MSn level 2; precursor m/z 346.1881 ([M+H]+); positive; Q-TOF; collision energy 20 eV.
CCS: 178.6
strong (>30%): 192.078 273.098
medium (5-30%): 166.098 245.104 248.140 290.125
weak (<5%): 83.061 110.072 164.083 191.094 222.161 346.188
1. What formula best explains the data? C17H23N5O3
2. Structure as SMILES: c1cc(CNC(=O)C2CC(=O)N(C(C)(C)C)C2c2cnn(C)c2)on1
